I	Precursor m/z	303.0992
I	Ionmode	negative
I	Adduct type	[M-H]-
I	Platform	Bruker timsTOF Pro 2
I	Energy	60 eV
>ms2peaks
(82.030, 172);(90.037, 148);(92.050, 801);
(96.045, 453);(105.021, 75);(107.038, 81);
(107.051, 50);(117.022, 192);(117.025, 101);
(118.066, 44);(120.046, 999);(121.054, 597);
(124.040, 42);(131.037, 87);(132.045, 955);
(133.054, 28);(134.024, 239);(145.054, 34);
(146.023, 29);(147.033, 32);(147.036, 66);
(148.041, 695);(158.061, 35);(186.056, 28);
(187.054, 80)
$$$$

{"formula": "C15H16N2O5", "fragments": "148.041 C8H6NO2-; 134.024 C7H4NO2-; 132.045 C8H6NO-; 121.054 C7H7NO-; 120.046 C7H6NO-; 96.045 C5H6NO-; 92.050 C6H6N-; 82.030 C4H4NO-", "groups": "carboxylic acid; amide; benzene ring", "smiles": "Cc1nc(C)c(C(=O)Nc2ccc(OCC(=O)O)cc2C)o1"}
